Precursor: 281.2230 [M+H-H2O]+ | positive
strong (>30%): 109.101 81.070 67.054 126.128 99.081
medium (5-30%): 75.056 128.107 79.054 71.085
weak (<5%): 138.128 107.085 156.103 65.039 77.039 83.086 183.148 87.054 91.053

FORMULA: C16H30N2O3
FRAGMENTS: 109.101 C8H13+; 81.070 C6H9+; 67.054 C5H7+
SMILES: CC(C)CCC(=O)NCC(=O)NCC1(O)CCCCCC1
INSTRUMENT: Bruker timsTOF Pro 2
COLLISION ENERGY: 40 eV
CCS: 175.6
